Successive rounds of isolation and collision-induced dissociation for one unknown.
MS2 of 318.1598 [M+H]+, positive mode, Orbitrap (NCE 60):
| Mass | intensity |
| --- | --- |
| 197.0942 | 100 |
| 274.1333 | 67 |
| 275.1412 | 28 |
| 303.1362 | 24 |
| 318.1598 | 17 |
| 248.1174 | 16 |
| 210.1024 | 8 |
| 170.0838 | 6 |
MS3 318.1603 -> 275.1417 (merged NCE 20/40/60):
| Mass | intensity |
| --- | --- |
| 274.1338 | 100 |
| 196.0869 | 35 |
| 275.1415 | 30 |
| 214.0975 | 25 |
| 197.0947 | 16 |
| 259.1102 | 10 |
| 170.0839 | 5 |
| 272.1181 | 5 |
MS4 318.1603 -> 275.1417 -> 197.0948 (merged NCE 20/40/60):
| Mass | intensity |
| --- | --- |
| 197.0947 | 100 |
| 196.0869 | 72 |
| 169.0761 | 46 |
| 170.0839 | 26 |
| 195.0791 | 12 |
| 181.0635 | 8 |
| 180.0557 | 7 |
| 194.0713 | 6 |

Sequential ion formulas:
C20H20N3O+ -(C2H3O)-> C18H17N3+ -(C6H6)-> C12H11N3+
formula: C20H19N3O
smiles: COc1ccc(N2C(C)=Nc3ccc(C)c4nc(C)cc2c34)cc1
